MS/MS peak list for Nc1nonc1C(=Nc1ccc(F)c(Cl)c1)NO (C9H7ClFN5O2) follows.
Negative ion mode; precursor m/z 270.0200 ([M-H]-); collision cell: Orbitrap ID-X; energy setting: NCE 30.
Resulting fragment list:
Peak m/z	Relative intensity	Annotation
41.9981	22.0	CNO-
84.0199	2.4	C2H2N3O-
125.0101	3.4	C3HN4O2-
128.9908	58.5	C6H3ClF-
144.9858	100.0
149.0154	2.3	C7H2FN2O-
153.9860	4.0	C7H2ClFN-
156.9858	37.9
168.9970	36.3	C7H3ClFN2-
175.0182	2.7
184.9917	10.2	C7H3ClFN2O-
193.9920	14.8	C8H2ClFN3-
212.0026	10.7
227.9976	3.3
236.9977	2.8	C9H3ClFN4O-
